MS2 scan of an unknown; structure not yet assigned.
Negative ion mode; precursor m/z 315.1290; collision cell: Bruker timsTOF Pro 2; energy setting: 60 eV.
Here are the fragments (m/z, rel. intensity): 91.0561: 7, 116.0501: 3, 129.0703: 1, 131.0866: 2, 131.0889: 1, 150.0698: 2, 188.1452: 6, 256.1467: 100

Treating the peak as [M-H]- leaves a neutral of 315.1290 + 1.0073 = 316.1363 Da.
Elemental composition C16H20N4OS (+1.6 ppm, RDBE 9), picked from 43 formulas within 10 ppm.
Observed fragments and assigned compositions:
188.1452 C13H18N-, loss of C3HN3OS
116.0501 C8H6N-, loss of C8H13N3OS
91.0561 C7H7-, loss of C9H12N4OS
The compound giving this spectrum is 4,4-dimethyl-3-phenyl-N-(1,3,4-thiadiazol-2-yl)piperidine-1-carboxamide, C16H20N4OS, SMILES CC1(C)CCN(C(=O)Nc2nncs2)CC1c1ccccc1.
